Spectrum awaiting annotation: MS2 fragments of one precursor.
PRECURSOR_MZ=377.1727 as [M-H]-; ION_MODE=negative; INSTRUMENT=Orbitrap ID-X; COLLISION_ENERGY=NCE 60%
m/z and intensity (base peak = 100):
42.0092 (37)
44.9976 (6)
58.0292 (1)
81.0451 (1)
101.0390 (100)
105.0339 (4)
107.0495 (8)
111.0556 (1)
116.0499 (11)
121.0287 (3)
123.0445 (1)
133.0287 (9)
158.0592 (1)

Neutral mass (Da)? 378.1804
Report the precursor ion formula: C20H21N6O2-
Key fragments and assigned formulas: 44.9976 CHO2-
Fragment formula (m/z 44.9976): CHO2-
Which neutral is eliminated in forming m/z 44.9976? C19H20N6
Give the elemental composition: C20H22N6O2
What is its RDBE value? 13
Which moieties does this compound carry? tertiary amine; carbamate; benzene ring; piperazine
Annotation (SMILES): c1ccccc1C(c1nn[nH]n1)N1CCN(C(=O)OCc2ccccc2)CC1
